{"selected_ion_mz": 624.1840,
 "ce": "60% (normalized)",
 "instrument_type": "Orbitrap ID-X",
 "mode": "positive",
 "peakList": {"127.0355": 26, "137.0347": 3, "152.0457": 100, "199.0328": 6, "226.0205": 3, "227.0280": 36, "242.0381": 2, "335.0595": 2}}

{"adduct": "[M+H]+", "formula": "C29H27F2N7O5S", "fragments": "127.0355 C7H5F2+", "rdbe": "19", "class": "Benzene and substituted derivatives / N-phenylureas", "groups": "methoxy; tertiary amine; urea; benzene ring; thiophene; pyrimidine; aryl fluoride", "smiles": "CONC(=O)Nc1ccc(-c2sc3c(c2CN(C)C)c(=O)n(-c2ccc(OC)nn2)c(=O)n3Cc2c(F)cccc2F)cc1", "name": "Relugolix"}
